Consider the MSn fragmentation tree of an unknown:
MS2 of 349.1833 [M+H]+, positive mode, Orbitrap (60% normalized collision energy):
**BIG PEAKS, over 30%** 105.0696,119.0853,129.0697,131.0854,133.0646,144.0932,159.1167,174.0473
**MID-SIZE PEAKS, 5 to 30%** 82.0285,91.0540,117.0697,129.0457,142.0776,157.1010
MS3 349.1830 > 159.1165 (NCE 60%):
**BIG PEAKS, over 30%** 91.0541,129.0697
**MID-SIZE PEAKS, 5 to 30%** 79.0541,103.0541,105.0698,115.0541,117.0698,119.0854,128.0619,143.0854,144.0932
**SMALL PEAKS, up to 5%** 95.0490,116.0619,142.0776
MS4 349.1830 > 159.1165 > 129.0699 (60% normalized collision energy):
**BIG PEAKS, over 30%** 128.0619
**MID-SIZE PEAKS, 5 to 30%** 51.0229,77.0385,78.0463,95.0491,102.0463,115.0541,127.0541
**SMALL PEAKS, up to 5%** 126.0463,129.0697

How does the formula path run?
C18H23F2N4O+ -(C6H8F2N4O)-> C12H15+ -(C2H6)-> C10H9+
Question: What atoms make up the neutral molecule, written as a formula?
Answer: C18H22F2N4O
Question: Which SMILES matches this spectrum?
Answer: Cc1cc(C)cc(C2CCN(C(=O)Nc3cnn(CC(F)F)c3)C2)c1
